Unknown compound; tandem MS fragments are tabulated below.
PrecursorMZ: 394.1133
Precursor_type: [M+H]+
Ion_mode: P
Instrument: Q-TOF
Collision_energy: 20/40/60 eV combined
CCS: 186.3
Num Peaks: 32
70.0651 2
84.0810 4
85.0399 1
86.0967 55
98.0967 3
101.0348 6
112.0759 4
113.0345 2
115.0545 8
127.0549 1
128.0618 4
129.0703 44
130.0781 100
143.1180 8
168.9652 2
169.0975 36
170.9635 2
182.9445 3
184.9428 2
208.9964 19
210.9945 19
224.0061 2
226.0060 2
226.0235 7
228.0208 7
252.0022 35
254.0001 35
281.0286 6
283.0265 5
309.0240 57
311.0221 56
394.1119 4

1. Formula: C18H24BrN3O2
2. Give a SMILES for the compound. O=C(CNC(=O)N1CCCC1c1ccc(Br)cc1)N1CCCCC1
